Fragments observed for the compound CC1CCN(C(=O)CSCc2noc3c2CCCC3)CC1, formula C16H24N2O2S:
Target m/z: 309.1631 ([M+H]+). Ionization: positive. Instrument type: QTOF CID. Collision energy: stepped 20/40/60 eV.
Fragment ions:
>30%: [309.164 [C16H25N2O2S+], 210.060 [C10H12NO2S+], 182.064 [C9H12NOS+]]
5-30%: [128.054 [C6H10NS+], 108.082 [C7H10N+], 100.113 [C6H14N+]]
<5%: [172.080 [C8H14NOS+], 168.049 [C8H10NOS+], 154.069 [C8H12NS+], 153.038 [C8H9OS+], 144.085 [C7H14NS+], 140.054 [C7H10NS+], 136.077 [C8H10NO+], 126.038 [C6H8NS+], 112.113 [C7H14N+], 98.098 [C6H12N+], 94.066 [C6H8N+], 93.071, 91.055, 77.039]
